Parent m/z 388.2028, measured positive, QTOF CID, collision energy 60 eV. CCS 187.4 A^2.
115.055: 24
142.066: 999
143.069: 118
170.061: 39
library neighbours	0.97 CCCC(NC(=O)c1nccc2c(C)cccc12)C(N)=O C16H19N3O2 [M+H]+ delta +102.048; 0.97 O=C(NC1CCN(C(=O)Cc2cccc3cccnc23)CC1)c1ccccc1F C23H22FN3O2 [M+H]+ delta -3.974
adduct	[M+H]+
candidate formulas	C24H25N3O2 (+2.2 ppm), C17H30FN5S2 (+7.4 ppm), C17H32ClF2NO4 (-8.4 ppm); 71 CHNOPSFCl formulas within 10 ppm
formula	C24H25N3O2
fragments	170.061 C11H8NO+, 142.066 C10H8N+
smiles	C1C(CNC(=O)c2ccccc2)CCCN1C(=O)Cc1cccc2cccnc12
